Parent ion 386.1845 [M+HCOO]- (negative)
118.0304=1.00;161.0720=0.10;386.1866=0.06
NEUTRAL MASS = 341.1852
FORMULA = C18H23N5O2
SMILES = CCn1nc(C)c(CNC(=O)NCCOc2ccc(C#N)cc2)c1C
NAME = 1-[2-(4-cyanophenoxy)ethyl]-3-[(1-ethyl-3,5-dimethyl-1H-pyrazol-4-yl)methyl]urea
INSTRUMENT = Bruker timsTOF Pro 2
COLLISION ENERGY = 20 eV
CCS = 197.8
